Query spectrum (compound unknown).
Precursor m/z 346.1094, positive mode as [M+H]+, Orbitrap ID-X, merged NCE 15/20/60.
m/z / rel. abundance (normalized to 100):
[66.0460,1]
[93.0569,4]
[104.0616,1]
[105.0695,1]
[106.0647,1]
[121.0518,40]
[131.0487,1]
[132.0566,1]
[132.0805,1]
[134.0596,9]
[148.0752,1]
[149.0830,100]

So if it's [M+H]+, the molecule itself is 346.1094 - 1.0073 = 345.1021 Da.
Mass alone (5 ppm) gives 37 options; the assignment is C18H19NO4S, error -3.9 ppm, RDBE 10.
Explained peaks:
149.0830 C9H11NO+, loss of C9H9O3S
134.0596 C8H8NO+, loss of C10H12O3S
121.0518 C7H7NO+, loss of C11H13O3S
93.0569 C6H7N+, loss of C12H13O4S
Annotation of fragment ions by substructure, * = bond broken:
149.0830 *Nc1cccc2c1OCCC2
The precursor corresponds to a C18H19NO4S species with structure O=S(=O)(Nc1cccc2c1OCCC2)c1ccc2c(c1)CCCO2.
